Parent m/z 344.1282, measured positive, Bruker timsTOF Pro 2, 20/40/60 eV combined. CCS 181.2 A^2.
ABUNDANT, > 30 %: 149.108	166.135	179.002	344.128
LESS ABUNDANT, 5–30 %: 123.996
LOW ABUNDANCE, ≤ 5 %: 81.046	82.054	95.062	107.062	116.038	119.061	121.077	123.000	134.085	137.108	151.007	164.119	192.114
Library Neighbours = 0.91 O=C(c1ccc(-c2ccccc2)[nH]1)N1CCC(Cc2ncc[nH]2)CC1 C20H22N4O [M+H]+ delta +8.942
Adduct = [M+H]+
Candidate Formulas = C11H22FN3O6S (-1.2 ppm), C15H23ClN3O2P (-2.1 ppm), C17H18ClN5O (+2.7 ppm); 69 CHNOPSFCl formulas within 10 ppm
Formula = C17H18ClN5O
Rdbe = 11
Smiles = O=C(c1n[nH]c2ccc(Cl)cc12)N1CCC(Cc2ncc[nH]2)CC1
Name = 5-chloro-3-{4-[(1H-imidazol-2-yl)methyl]piperidine-1-carbonyl}-1H-indazole
